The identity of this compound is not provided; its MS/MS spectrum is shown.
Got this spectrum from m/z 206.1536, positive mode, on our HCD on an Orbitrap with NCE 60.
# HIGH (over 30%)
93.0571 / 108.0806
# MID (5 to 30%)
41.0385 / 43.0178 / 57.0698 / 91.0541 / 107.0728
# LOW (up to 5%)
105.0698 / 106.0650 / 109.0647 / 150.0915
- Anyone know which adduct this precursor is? [M+H]+
- Neutral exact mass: 205.1467
- PRECURSOR_FORMULA: C13H20NO+
- Dominant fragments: 108.0806 C7H10N+, 107.0728 C7H9N+, 106.0650 C7H8N+, 91.0541 C7H7+, 57.0698 C4H9+, 43.0178 C2H3O+, 41.0385 C3H5+
- The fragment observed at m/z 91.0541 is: C7H7+
- Which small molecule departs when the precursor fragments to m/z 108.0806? C6H10O
- Substructure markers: 91.0541 = benzyl/tropylium, 57.0698 = butyl cation
- From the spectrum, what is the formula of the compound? C13H19NO
- Total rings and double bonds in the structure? 5
- Which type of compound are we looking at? Anilides
- Moieties: amide; benzene ring
- In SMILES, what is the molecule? CCCCc1ccc(NC(C)=O)c(C)c1
